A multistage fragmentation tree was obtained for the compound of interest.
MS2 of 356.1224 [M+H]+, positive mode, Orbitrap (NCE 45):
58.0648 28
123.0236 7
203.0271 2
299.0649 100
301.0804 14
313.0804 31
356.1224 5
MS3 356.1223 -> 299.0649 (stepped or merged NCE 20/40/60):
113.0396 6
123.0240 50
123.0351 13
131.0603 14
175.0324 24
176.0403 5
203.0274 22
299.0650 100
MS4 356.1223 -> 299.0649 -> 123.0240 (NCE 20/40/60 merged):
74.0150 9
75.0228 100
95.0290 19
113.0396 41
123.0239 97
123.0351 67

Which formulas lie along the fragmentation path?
C19H19FN3OS+ -(C3H7N)-> C16H12FN2OS+ -(C9H8N2S)-> C7H4FO+
{"formula": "C19H18FN3OS", "smiles": "CCN1CCc2nc3sc(C(=O)c4ccc(F)cc4)c(N)c3cc2C1", "name": "(3-amino-6-ethyl-5,6,7,8-tetrahydrothieno[2,3-b][1,6]naphthyridin-2-yl)(4-fluorophenyl)methanone"}
